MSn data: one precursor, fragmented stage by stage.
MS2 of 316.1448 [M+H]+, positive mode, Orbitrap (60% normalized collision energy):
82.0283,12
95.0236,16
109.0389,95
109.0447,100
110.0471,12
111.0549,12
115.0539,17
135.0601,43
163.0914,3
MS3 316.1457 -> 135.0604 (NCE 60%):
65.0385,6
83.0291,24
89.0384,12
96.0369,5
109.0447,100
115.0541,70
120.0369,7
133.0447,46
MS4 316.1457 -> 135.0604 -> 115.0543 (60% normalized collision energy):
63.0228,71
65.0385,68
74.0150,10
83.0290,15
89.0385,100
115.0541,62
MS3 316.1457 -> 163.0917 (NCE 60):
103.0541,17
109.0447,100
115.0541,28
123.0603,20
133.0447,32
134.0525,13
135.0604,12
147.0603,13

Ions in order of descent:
C17H19FN3O2+ -(C8H11N3O2)-> C9H8F+ -(FH)-> C9H7+
C17H19FN3O2+ -(C6H7N3O2)-> C11H12F+
Formula	C17H18FN3O2
Smiles	COc1nccc(C(=O)N2CCCC2Cc2cccc(F)c2)n1
